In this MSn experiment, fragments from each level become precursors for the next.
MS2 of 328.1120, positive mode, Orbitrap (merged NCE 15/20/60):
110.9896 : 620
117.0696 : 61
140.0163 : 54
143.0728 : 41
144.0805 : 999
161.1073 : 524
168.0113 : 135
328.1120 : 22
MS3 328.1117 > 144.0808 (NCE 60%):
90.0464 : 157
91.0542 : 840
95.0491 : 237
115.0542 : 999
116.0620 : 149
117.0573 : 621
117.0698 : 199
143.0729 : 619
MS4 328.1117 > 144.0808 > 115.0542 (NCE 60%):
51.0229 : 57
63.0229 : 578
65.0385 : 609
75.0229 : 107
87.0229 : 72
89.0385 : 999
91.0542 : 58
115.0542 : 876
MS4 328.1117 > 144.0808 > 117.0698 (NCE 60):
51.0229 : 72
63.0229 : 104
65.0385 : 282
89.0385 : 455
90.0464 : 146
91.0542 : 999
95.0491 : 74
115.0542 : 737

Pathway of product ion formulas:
C17H18N3O2S+ -(C7H8N2O2S)-> C10H10N+ -(CH3N)-> C9H7+
C17H18N3O2S+ -(C7H8N2O2S)-> C10H10N+ -(CHN)-> C9H9+
1. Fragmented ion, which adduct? [M+H]+
2. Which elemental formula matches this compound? C17H17N3O2S
3. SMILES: O=C(CNC(=O)c1cccs1)NCCc1c[nH]c2ccccc12
